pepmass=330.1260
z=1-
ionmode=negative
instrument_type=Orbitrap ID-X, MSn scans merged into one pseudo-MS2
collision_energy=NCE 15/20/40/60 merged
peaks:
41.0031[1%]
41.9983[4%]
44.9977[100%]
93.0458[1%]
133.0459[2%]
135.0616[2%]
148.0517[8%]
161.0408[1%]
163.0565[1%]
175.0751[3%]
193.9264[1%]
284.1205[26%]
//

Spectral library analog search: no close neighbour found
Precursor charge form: [M+HCOO]-
Possible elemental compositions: C16H16FN3O (+0.2 ppm), C9H24N3O3PS (+0.7 ppm), C8H20FN5O3S (+2.5 ppm), C11H16F5N3 (+4.8 ppm); 9 CHNOPSFCl formulas within 5 ppm
Neutral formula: C16H16FN3O
What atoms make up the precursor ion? C17H17FN3O3-
Label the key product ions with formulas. 284.1205 C16H15FN3O-, 175.0751 C9H9N3O-, 148.0517 C7H6N3O-, 41.9983 CNO-
Which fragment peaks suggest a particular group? 41.9983 = cyanate
Inferred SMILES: C(NC(=O)C1CC1c1ccc(F)cc1)c1cc(C)ncn1
